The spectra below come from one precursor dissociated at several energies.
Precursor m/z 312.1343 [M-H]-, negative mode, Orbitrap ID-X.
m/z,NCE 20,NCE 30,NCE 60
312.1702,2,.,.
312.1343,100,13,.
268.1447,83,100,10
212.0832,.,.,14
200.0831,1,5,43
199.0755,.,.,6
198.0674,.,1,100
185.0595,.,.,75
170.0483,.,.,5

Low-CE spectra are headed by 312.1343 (C17H18N3O3-); high-CE spectra are headed by 198.0674 (C11H8N3O-).
- Give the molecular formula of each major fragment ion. 268.1447 C16H18N3O-; 212.0832 C12H10N3O-; 200.0831 C11H10N3O-; 198.0674 C11H8N3O-; 185.0595 C10H7N3O-
- Elemental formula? C17H19N3O3
- Assigned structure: c1cc(OC)ccc1-c1cc(N2CCCC(C(=O)O)C2)ncn1
